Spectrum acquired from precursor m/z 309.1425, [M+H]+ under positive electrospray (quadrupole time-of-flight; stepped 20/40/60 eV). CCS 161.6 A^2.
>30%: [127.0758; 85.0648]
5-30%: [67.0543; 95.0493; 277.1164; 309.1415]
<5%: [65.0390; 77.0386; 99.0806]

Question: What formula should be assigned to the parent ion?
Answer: C13H20F3N2O3+
Question: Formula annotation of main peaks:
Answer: 277.1164 C12H16F3N2O2+; 127.0758 C7H11O2+; 95.0493 C6H7O+; 85.0648 C5H9O+; 67.0543 C5H7+
Question: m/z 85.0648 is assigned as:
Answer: C5H9O+
Question: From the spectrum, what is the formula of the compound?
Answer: C13H19F3N2O3
Question: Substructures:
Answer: amide, methoxy, pyrrolidine, trifluoromethyl
Question: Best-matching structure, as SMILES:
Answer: COCCC1(C(=O)N2CC(C(N)=O)C(C(F)(F)F)C2)CC1
